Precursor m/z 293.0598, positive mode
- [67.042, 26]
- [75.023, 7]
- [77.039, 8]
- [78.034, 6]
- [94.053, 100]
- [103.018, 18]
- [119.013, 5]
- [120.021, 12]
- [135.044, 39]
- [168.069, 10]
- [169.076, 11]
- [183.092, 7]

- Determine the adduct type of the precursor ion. [M+H]+
- Formulas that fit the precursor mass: C13H12N2O4S (+2.6 ppm), C16H11F3S (-2.9 ppm), C11H14FO6P (+4.5 ppm); 61 CHNOPSFCl formulas within 10 ppm
- Proposed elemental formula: C13H12N2O4S
- Fragment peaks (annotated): 135.044 C8H7O2+; 120.021 C7H4O2+; 119.013 C7H3O2+; 103.018 C7H3O+; 94.053 C5H6N2+; 78.034 C5H4N+; 77.039 C6H5+; 75.023 C6H3+
- Which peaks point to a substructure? 77.039 = phenyl
- double_bond_equivalents: 9
- Which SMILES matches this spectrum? COC(=O)c1cccc(S(=O)(=O)Nc2ccccn2)c1
- MS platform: Bruker timsTOF Pro 2
- Collision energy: 40 eV
- Collision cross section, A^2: 164.7
